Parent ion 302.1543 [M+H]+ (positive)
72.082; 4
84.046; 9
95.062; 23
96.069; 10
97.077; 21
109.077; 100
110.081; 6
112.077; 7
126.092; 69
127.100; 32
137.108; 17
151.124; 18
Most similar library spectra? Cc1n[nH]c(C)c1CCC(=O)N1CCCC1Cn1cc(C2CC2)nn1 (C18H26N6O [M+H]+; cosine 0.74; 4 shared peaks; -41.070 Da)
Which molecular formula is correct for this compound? C13H23N3O3S
Parent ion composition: C13H24N3O3S+
Assign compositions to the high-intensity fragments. 127.100 C7H13NO+, 126.092 C7H12NO+, 109.077 C6H9N2+, 97.077 C5H9N2+, 95.062 C5H7N2+
Putative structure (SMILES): O=S(C)(=O)C(C)C(=O)NCC(C)Cn1nc(C)cc1C
Instrument: Bruker timsTOF Pro 2
Energy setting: 60 eV
